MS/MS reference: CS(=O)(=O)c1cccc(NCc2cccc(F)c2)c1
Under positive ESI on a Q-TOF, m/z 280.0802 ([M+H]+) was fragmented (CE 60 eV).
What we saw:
83.029 62; 89.038 5; 109.045 100; 183.061 2
Ion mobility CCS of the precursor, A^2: 166.9
